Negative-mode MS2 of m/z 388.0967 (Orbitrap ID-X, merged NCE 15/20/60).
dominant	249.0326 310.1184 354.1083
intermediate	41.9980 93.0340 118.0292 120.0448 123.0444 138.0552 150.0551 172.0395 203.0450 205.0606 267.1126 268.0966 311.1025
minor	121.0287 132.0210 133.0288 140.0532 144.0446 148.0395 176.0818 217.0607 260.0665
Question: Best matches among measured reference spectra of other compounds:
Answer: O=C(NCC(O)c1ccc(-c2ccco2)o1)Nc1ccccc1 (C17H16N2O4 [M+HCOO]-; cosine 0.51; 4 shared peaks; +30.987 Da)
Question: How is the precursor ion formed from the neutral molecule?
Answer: [M-H]-
Question: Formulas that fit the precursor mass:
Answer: C18H19N3O5S (-1.5 ppm), C19H20FN3OS2 (+2.0 ppm), C9H18F3N9OS2 (+3.1 ppm), C24H14F3NO (+3.2 ppm); 75 CHNOPSFCl formulas within 5 ppm
Question: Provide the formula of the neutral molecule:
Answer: C18H19N3O5S
Question: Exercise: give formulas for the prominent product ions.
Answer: 354.1083 C18H16N3O5-, 310.1184 C17H16N3O3-, 249.0326 C11H9N2O3S-
Question: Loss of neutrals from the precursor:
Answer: H2S (hydrogen sulfide) to 354.1083
Question: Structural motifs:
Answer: carboxylic acid; amide; lactam; phenol; primary amine; thioether; benzene ring
Question: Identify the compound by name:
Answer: Cefprozil
Question: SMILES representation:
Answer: CC=CC1=C(C(=O)O)N2C(=O)C(NC(=O)C(N)c3ccc(O)cc3)C2SC1
